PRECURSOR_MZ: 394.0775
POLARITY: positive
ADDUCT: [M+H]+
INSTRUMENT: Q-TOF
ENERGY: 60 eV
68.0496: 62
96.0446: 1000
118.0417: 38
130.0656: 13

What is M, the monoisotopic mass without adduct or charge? 393.0688
Neutral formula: C17H20BrN3O3
2D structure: Cc1cc(COc2ccc(C(=O)N3CCC(CN)C3)cc2Br)on1
